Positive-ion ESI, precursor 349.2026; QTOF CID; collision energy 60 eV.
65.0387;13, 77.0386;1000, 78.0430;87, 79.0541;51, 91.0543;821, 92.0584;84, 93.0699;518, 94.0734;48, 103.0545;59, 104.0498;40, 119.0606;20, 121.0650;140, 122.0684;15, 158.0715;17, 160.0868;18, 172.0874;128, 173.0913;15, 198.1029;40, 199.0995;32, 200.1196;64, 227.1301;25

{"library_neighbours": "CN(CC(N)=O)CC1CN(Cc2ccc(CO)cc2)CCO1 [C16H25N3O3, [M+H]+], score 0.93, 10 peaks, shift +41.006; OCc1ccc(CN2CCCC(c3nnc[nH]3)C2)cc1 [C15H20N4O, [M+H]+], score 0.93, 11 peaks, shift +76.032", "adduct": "[M+H]+", "candidate_formulas": "C21H24N4O (+0.9 ppm), C14H29N4O4P (+7.7 ppm), C18H34ClO2P (-9.1 ppm); 36 CHNOPSFCl formulas within 10 ppm", "formula": "C21H24N4O", "precursor_ion": "C21H25N4O+", "smiles": "OCc1ccc(CN2CCCC(c3n[nH]c(-c4ccccc4)n3)C2)cc1"}
